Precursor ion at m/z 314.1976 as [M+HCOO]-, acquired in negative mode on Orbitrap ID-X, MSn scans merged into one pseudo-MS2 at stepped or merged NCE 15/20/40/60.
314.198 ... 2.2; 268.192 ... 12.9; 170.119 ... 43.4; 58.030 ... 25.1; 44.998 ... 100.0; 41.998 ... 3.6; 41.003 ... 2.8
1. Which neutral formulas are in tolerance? C15H27NO3 (+1.1 ppm)
2. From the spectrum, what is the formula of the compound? C15H27NO3
3. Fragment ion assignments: 268.192 C15H26NO3-, 170.119 C9H16NO2-, 58.030 C2H4NO-
4. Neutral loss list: CH2O2 (formic acid from the adduct) to 268.192
5. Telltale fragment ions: 41.998 = cyanate
6. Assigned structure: CC(NC(=O)CC1(O)CCCCC1)C1CCOCC1
